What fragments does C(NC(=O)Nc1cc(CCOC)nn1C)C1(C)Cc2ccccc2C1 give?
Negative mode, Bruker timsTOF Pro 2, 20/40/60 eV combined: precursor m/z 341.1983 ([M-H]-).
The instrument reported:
LARGE, >30%: m/z 154.0988 [C7H12N3O-], 139.0753
MEDIUM, 5-30%: m/z 341.1996 [C19H25N4O2-], 152.0831 [C7H10N3O-]
SMALL, <5%: m/z 94.0417 [C4H4N3-]
CCS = 198.7
